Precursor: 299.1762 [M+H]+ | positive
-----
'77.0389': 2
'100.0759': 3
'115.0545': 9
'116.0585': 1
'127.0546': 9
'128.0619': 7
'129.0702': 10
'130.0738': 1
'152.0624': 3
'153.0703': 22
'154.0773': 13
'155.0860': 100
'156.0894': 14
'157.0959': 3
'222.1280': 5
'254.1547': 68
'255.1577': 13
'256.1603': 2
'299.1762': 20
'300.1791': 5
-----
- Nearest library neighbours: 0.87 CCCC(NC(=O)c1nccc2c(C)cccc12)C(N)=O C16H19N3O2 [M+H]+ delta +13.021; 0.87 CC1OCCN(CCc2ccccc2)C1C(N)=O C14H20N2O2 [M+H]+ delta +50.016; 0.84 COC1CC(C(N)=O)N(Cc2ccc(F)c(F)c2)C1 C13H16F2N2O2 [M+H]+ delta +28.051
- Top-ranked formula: C18H22N2O2
- Which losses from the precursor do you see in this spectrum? CH3NO (formamide (or NH3 + CO)) to 254.1547
- Indicative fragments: 77.0389 = phenyl
- What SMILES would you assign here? COC1CC(C(N)=O)N(CCc2ccc3ccccc3c2)C1
- Instrument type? Bruker timsTOF Pro 2
- Collision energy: stepped 20/40/60 eV
- Collision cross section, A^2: 169.0
